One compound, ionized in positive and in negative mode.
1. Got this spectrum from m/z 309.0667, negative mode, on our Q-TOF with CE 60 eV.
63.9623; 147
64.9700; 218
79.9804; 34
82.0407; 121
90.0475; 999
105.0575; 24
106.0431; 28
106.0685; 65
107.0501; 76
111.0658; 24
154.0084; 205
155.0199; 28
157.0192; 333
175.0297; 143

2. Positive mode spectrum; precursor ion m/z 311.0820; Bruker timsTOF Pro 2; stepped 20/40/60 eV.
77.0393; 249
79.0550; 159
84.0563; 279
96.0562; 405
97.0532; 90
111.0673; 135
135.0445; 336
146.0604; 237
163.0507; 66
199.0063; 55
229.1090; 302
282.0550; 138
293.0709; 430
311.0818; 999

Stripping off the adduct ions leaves 310.0740 from 309.0667 as [M-H]-, 310.0747 from 311.0820 as [M+H]+.
Question: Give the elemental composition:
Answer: C12H14N4O4S
Question: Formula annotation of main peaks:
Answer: from the [M+H]+ precursor, 293.0709 C12H13N4O3S+, 135.0445 C8H7O2+, 96.0562 C4H6N3+, 84.0563 C3H6N3+, 77.0393 C6H5+
Question: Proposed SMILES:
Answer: Cc1cc(S(=O)(=O)NCc2nncn2C)ccc1C(=O)O
